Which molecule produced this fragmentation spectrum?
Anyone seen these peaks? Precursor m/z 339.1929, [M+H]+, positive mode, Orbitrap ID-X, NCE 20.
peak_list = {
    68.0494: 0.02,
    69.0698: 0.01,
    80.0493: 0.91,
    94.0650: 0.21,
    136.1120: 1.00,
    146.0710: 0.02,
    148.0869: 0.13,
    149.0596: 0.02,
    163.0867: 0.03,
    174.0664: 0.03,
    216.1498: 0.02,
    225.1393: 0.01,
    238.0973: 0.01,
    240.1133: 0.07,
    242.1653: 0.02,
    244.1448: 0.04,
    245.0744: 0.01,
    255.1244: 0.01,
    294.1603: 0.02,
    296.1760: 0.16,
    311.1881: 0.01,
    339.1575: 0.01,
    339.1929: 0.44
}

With [M+H]+ as the ion type, we get M = 339.1929 - 1.0073 = 338.1856.
There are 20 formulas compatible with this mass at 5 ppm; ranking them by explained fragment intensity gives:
C18H22N6O +0.3 ppm, 99%
C15H23FN6O2 -3.0 ppm, 95%
C16H27N4O2P -4.6 ppm, 95%
C10H24ClFN10 -0.5 ppm, 93%
Assigned: C18H22N6O; ppm error +0.3; rings + double bonds 11.
Identify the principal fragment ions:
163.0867 C9H11N2O+, loss of C9H12N4
136.1120 C9H14N+, loss of C9H9N5O
94.0650 C6H8N+, loss of C12H15N5O
80.0493 C5H6N+, loss of C13H17N5O
Cleaved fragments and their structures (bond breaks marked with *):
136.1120 *C(CC(C)C)n1cccc1
94.0650 *CC(*)n1cccc1
80.0493 *C(*)n1cccc1
Note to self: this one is Cc1nnnn1-c1cccc(NC(=O)C(CC(C)C)n2cccc2)c1, C18H22N6O.
Stereo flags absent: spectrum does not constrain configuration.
